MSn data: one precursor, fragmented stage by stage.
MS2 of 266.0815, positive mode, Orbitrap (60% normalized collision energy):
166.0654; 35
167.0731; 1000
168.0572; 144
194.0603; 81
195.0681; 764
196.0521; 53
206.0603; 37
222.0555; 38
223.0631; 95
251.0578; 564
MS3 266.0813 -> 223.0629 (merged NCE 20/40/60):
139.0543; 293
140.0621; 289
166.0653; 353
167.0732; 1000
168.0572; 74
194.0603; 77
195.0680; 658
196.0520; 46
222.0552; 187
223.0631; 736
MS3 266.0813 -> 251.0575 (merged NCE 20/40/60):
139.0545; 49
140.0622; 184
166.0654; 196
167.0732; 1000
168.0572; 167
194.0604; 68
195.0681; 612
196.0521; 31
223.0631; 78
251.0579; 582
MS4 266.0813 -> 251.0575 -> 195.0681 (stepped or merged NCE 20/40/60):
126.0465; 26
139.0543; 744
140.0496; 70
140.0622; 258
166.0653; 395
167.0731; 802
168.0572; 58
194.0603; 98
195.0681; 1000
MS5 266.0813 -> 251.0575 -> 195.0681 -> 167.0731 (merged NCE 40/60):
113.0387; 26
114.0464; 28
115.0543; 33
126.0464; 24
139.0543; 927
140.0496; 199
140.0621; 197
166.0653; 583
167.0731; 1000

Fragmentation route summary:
C16H12NO3+ -(C2H3O)-> C14H9NO2+
C16H12NO3+ -(CH3)-> C15H9NO3+ -(C2O2)-> C13H9NO+ -(CO)-> C12H9N+
Question: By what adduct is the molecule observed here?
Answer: [M+H]+
Question: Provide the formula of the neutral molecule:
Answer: C16H11NO3
Question: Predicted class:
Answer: Alkaloids and derivatives / Aristolactams
Question: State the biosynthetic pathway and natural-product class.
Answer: Alkaloids; Tyrosine alkaloids; Aporphine alkaloids
Question: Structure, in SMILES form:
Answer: COc1cc2c3c(cc4ccccc4c3c1O)NC2=O
Question: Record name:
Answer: Piperolactam A
Question: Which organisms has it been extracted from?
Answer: Piper longum, Houttuynia cordata, Piper sanctum and 18 more
